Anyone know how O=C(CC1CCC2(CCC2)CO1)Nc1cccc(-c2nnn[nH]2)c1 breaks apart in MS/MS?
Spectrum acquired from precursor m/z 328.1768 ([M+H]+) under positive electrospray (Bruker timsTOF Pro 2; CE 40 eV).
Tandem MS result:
| m/z | rel. int. |
|---|---|
| 77.0384 | 43 |
| 79.0559 | 100 |
| 92.0474 | 26 |
| 105.0697 | 45 |
| 107.0848 | 66 |
| 121.1037 | 28 |
| 134.0686 | 26 |
| 151.1186 | 9 |
| 160.0518 | 11 |
| 235.1189 | 9 |
CCS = 256.7
